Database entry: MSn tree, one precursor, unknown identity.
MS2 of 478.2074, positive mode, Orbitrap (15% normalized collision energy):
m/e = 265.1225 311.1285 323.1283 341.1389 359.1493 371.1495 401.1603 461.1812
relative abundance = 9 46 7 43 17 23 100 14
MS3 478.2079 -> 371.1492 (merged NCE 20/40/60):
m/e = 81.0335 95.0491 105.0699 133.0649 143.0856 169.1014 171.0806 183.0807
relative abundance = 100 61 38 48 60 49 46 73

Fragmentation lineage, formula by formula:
C24H32NO9+ -(C3H9NO3)-> C21H23O6+
{"adduct": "[M+NH4]+", "formula": "C24H28O9", "class": "Lipids and lipid-like molecules > Prenol lipids > Terpene lactones", "np_class": "Terpenoids / Diterpenoids", "smiles": "CC(=O)OCC12C(=O)CC(C)C3(CC(c4ccoc4)OC3=O)C1CCC(OC(C)=O)C21CO1", "name": "Teucryeminone"}
